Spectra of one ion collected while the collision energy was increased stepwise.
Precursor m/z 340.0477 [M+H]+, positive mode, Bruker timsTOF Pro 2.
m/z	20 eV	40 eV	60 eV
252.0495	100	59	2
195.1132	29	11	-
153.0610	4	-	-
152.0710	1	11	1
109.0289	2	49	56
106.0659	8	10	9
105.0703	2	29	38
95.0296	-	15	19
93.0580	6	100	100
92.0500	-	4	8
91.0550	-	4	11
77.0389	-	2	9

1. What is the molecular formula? C15H14FNO3S2
2. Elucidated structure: CSCC(=O)Nc1ccc(S(=O)(=O)c2ccc(F)cc2)cc1
3. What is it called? N-[4-(4-fluorobenzenesulfonyl)phenyl]-2-(methylsulfanyl)acetamide
